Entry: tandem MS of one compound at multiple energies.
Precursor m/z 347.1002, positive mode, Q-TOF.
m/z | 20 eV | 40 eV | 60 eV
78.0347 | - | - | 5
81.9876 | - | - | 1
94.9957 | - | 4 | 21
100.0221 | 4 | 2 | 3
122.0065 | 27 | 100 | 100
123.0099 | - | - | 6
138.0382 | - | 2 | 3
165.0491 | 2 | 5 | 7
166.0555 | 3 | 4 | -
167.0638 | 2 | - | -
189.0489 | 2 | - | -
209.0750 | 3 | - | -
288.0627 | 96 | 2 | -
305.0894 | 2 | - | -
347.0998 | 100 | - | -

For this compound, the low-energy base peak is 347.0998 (C16H19N4OS2+) and the high-energy base peak is 122.0065 (C6H4NS+).
How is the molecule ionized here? [M+H]+. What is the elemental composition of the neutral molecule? C16H18N4OS2. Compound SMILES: CC(=O)NC1(c2nc(C)cs2)CCN(Cc2ccc(C#N)s2)C1.
